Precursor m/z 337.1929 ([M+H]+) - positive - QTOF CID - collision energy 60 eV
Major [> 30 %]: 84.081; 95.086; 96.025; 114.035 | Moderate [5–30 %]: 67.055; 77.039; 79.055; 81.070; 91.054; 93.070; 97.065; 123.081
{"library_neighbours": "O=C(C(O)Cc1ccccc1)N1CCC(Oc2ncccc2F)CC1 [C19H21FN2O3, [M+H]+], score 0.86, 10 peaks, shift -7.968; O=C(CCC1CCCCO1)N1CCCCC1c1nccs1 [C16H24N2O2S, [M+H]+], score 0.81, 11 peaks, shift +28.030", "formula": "C18H25FN2O3", "smiles": "O=C(CCC1CCOCC1)N1CCC(Oc2ncccc2F)CC1", "name": "1-{4-[(3-fluoropyridin-2-yl)oxy]piperidin-1-yl}-3-(oxan-4-yl)propan-1-one"}
